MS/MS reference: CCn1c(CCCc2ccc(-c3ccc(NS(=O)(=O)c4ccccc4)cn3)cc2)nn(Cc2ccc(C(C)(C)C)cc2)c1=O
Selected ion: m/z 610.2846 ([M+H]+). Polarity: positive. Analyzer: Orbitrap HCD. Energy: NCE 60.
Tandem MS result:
91.0540 (9, C7H7+), 105.0697 (29, C8H9+), 107.0852 (4, C8H11+), 117.0697 (16, C9H9+), 119.0853 (36, C9H11+), 132.0932 (33, C10H12+), 147.1168 (100, C11H15+), 209.1079 (2, C14H13N2+)
